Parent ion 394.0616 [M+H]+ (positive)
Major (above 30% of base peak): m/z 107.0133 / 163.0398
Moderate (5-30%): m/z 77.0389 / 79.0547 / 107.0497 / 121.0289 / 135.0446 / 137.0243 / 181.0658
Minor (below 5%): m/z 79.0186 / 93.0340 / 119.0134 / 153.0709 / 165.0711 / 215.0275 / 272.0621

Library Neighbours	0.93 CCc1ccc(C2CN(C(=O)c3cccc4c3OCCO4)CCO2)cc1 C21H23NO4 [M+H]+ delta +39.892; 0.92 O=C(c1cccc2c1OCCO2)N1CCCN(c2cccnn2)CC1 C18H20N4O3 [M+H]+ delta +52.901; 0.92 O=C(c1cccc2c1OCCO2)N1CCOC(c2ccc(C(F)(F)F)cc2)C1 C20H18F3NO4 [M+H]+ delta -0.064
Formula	C19H17Cl2NO4
Smiles	O=C(c1cccc2c1OCCO2)N1CCOC(c2ccc(Cl)c(Cl)c2)C1
Instrument	Bruker timsTOF Pro 2
Collision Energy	60 eV
Ccs	187.8
